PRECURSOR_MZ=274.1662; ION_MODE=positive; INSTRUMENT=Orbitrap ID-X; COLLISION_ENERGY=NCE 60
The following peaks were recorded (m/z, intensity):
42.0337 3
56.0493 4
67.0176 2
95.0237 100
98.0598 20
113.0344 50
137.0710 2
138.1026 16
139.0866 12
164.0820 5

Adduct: [M+H]+
Formula: C14H19N5O
Smiles: CCc1cc(NC(=O)c2ccnn2C(C)C)nc(C)n1
